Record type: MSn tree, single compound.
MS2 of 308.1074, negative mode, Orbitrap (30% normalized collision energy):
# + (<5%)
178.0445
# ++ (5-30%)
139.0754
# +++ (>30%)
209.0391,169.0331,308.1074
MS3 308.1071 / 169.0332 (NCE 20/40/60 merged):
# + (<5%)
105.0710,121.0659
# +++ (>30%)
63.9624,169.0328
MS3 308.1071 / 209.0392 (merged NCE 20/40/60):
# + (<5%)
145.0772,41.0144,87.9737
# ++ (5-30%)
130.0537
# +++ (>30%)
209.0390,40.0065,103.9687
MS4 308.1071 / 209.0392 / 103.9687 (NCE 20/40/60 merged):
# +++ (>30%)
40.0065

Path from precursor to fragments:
C14H18N3O3S-, minus C6H9N3O gives C8H9O2S-
ADDUCT: [M-H]-
FORMULA: C14H19N3O3S
SMILES: CCc1ccccc1S(=O)(=O)Nc1nnc(C(C)(C)C)o1
